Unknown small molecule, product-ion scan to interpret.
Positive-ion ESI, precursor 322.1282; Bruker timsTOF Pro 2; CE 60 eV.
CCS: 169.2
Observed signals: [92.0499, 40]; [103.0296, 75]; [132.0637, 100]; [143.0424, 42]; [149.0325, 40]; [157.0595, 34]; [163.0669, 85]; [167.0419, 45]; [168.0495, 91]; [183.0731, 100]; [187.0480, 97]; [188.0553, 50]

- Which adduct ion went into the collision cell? [M+H]+
- Which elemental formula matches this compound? C15H14F3N5
- SMILES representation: N#Cc1ccnc(N2CCCC(c3ncc(C(F)(F)F)[nH]3)C2)c1
